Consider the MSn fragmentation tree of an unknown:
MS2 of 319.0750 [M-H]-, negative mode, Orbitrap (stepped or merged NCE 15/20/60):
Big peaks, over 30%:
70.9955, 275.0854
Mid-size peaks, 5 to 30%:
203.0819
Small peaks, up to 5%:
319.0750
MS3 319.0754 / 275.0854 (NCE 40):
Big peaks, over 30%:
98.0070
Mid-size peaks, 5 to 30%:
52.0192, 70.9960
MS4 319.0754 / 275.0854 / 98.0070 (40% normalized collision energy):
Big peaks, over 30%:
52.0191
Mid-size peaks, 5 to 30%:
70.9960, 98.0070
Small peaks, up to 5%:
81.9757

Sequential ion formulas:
C15H15N2O4S-, minus CO2 gives C14H15N2O2S-, minus C10H11NO2 gives C4H4NS-
Formula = C15H16N2O4S
Smiles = COc1cc(C(=O)NCc2nc(C)c(C(=O)O)s2)ccc1C
